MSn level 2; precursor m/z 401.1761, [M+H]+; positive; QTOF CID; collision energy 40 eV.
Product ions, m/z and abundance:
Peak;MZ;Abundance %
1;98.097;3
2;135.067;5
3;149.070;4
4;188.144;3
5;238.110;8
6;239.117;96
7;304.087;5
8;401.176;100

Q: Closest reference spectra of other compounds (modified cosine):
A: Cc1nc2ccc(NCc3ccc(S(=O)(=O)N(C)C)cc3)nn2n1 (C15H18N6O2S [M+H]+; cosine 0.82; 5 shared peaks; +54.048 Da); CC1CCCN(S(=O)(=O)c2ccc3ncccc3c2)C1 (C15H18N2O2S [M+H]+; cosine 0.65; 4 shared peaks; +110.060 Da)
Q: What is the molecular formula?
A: C19H24N6O2S
Q: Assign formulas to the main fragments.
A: 304.087 C13H14N5O2S+; 238.110 C13H12N5+; 135.067 C6H7N4+; 98.097 C6H12N+
Q: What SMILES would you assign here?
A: Cc1nnc2ccc(NCc3ccc(S(=O)(=O)N4CCCC(C)C4)cc3)nn12
Q: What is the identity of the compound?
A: 3-methyl-N-({4-[(3-methylpiperidin-1-yl)sulfonyl]phenyl}methyl)-[1,2,4]triazolo[4,3-b]pyridazin-6-amine
